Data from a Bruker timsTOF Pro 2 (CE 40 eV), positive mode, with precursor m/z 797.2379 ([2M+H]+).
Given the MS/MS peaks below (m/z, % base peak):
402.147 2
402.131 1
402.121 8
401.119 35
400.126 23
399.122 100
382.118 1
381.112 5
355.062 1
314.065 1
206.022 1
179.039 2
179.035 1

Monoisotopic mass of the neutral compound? 398.1146. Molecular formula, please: C20H19ClN4O3. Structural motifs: amide, benzene ring, pyrazole, aryl chloride. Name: 1-(3-chlorophenyl)-N-{3-[(ethylcarbamoyl)methoxy]phenyl}-1H-pyrazole-4-carboxamide. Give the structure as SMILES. CCNC(=O)COc1cccc(NC(=O)c2cnn(-c3cccc(Cl)c3)c2)c1.
